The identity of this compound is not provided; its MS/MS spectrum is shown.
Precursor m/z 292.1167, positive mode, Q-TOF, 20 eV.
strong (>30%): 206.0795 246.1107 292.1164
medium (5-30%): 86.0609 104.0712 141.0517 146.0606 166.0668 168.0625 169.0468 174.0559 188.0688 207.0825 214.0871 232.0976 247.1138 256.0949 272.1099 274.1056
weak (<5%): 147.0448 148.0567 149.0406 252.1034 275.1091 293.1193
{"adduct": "[M+H]+", "neutral_mass": "291.1082", "precursor_ion": "C13H17F3NO3+", "fragments": "274.1056 C13H15F3NO2+; 246.1107 C12H15F3NO+; 206.0795 C9H11F3NO+", "neutral_losses": "H2O (water) to 274.1056", "formula": "C13H16F3NO3", "rdbe": "5", "groups": "amide; alcohol; benzene ring; trifluoromethyl", "smiles": "C(O)C(NC(=O)C(C)(C)O)c1ccccc1C(F)(F)F"}
